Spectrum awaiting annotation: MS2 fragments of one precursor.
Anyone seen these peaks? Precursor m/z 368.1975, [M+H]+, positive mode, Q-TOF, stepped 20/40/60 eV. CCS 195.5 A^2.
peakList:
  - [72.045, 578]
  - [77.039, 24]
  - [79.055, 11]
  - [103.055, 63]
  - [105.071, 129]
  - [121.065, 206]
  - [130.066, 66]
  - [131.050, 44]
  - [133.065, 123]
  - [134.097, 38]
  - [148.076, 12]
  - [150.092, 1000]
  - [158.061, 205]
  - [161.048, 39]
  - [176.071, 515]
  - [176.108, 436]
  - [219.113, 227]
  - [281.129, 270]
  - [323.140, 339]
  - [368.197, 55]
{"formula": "C21H25N3O3", "name": "3-[(7-hydroxy-1,2,3,4-tetrahydroisoquinoline-2-carbonyl)amino]-N,N-dimethyl-3-phenylpropanamide", "smiles": "CN(C)C(=O)CC(NC(=O)N1CCc2ccc(O)cc2C1)c1ccccc1"}
